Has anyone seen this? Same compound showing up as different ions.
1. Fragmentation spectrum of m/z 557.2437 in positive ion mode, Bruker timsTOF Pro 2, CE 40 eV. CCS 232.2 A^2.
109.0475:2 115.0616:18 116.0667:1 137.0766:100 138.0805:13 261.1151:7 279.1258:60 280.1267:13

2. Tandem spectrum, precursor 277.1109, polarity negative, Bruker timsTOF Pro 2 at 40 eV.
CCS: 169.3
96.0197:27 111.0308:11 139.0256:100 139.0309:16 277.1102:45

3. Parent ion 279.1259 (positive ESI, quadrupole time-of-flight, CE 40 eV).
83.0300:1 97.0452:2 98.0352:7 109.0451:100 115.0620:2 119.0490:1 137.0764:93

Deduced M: 278.1182 from 557.2437 as [2M+H]+; 278.1182 from 277.1109 as [M-H]-; 278.1186 from 279.1259 as [M+H]+.
{"formula": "C13H15FN4O2", "fragments": "from the [M+H]+ precursor, 137.0764 C9H10F+, 109.0451 C7H6F+, 98.0352 C3H4N3O+", "smiles": "C(=O)(NCc1n[nH]c(=O)[nH]1)C(C)(C)c1ccc(F)cc1"}
